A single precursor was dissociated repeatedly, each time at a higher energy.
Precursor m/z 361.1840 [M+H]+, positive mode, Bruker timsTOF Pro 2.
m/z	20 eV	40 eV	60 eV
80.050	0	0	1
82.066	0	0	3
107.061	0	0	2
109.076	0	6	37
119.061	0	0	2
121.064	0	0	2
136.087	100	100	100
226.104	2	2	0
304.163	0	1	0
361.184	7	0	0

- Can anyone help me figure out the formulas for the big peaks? 136.087 C7H10N3+, 109.076 C6H9N2+
- Suggest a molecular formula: C19H22F2N4O
- Any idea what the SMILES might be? C1Cc2c(cnn2C)C(C(=O)N2CCC(c3ccc(F)cc3F)CC2)N1
- Compound: 4-(2,4-difluorophenyl)-1-{1-methyl-1H,4H,5H,6H,7H-pyrazolo[4,3-c]pyridine-4-carbonyl}piperidine
